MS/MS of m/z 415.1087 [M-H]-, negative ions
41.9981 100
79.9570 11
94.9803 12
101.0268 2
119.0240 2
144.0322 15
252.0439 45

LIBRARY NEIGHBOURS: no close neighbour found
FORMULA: C19H20N4O5S
FRAGMENTS: 252.0439 C10H10N3O3S-, 79.9570 O3S-, 41.9981 CNO-
DIAGNOSTIC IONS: 41.9981 = cyanate
RDBE: 12
SMILES: COc1ccccc1CNC(=O)c1nnc(-c2ccc(S(=O)(=O)N(C)C)cc2)o1
NAME: 5-[4-(DIMETHYLSULFAMOYL)PHENYL]-N-[(2-METHOXYPHENYL)METHYL]-1,3,4-OXADIAZOLE-2-CARBOXAMIDE
INSTRUMENT: Orbitrap ID-X, MSn scans merged into one pseudo-MS2
COLLISION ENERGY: stepped or merged NCE 15/20/40/60
